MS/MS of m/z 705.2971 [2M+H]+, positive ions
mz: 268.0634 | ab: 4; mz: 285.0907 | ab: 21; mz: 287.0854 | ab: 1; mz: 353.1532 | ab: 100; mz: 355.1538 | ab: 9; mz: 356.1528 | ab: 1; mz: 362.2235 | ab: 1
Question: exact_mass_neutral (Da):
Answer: 352.1457
Question: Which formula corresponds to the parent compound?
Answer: C17H24N2O4S
Question: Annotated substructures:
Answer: amide, methoxy, sulfonamide, benzene ring, pyrrolidine
Question: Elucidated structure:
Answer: C1CCN(C(=O)c2ccc(OC)c(S(=O)(=O)NC3CCCC3)c2)C1
Question: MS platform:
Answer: Bruker timsTOF Pro 2
Question: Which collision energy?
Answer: 40 eV
Question: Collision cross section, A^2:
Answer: 261.5
